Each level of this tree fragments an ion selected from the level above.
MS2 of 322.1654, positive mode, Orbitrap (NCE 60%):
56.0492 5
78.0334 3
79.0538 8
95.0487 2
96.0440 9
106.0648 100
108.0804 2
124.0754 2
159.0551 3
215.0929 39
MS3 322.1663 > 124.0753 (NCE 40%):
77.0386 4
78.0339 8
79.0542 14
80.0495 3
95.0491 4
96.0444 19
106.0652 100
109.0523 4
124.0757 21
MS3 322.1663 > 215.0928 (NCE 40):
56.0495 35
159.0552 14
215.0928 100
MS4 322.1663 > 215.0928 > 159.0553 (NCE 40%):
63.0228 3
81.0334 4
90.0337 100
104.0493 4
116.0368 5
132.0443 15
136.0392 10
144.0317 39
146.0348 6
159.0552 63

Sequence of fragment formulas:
C18H20N5O+ -(C7H9N)-> C11H11N4O+ -(C2H4N2)-> C9H7N2O+
{"adduct": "[M+H]+", "formula": "C18H19N5O", "smiles": "CCc1cccnc1C(=O)Nc1cccc(-c2nnc(C)n2C)c1"}
